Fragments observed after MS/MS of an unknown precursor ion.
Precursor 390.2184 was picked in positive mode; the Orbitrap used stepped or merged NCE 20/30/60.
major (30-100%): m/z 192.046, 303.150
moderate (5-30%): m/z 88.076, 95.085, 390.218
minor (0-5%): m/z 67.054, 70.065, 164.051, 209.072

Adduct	[M+H]+
Formula	C21H28FN3O3
Groups	amide; lactam; tertiary amine; benzene ring; morpholine; aryl fluoride
Smiles	O=C1CCc2cc(C(=O)NCC3(N4CCOCC4)CCCCC3)c(F)cc2N1
